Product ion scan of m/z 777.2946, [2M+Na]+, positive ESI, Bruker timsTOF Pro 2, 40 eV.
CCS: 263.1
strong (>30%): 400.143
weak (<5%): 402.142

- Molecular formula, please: C17H23N5O3S
- What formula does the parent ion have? C34H46N10NaO6S2+
